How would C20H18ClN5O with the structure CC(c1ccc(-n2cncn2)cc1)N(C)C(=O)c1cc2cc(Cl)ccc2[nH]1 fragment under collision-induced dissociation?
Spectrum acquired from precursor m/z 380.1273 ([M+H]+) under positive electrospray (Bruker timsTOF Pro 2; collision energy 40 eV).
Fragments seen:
moz=145.076, I=2, ann=C9H9N2+
moz=146.071, I=3, ann=C8H8N3+
moz=160.087, I=8, ann=C9H10N3+
moz=161.094, I=5
moz=172.087, I=8, ann=C10H10N3+
moz=173.095, I=10
moz=178.006, I=11, ann=C9H5ClNO+
moz=188.106, I=7
moz=203.130, I=100, ann=C11H15N4+
Ion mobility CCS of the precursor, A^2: 205.7
